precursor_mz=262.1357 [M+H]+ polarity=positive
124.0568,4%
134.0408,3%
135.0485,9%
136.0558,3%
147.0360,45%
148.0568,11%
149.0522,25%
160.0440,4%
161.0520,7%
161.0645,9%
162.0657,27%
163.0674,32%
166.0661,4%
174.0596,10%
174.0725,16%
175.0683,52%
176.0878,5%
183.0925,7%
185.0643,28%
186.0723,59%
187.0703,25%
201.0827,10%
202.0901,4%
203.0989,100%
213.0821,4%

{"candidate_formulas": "C14H16FN3O (+2.6 ppm), C12H21FNO2P (-3.7 ppm), C13H21ClFNO (-4.4 ppm), C8H18F3N3O3 (-6.1 ppm); 12 CHNOPSFCl formulas within 10 ppm", "formula": "C14H16FN3O", "groups": "amide, aniline nitrogen, nitrile, benzene ring, piperidine, aryl fluoride", "smiles": "c1cc(F)c(C#N)c(N2CCCC(C(=O)NC)C2)c1", "instrument": "Bruker timsTOF Pro 2", "collision_energy": "40 eV", "ccs": "155.9"}
